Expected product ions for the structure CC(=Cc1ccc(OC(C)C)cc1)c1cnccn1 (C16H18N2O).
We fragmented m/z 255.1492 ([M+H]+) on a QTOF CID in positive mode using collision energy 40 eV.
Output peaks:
{119.0610, 45} {184.0660, 79} {195.0920, 74} {196.0995, 78} {197.0735, 60} {198.0792, 65}
{211.0872, 100} {212.0944, 85}
